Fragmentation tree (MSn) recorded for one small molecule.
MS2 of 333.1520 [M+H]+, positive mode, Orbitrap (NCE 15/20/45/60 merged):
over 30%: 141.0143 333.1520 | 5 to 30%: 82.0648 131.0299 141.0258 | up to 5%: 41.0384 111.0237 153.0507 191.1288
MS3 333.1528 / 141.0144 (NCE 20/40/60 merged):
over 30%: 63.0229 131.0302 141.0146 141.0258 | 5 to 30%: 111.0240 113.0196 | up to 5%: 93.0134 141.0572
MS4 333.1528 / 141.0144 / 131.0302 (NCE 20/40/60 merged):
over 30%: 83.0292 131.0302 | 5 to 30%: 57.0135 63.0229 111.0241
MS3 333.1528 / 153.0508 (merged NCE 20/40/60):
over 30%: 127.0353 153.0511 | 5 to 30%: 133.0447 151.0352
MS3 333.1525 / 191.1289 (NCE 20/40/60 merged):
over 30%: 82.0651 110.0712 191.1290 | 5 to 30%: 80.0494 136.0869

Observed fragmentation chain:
C17H19F2N4O+, minus C10H16N4 gives C7H3F2O+
C17H19F2N4O+, minus C7H4F2O gives C10H15N4+
Q: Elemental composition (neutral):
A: C17H18F2N4O
Q: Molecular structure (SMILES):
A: O=C(c1cc(F)cc(F)c1)N1CCC(c2nncn2C2CC2)CC1
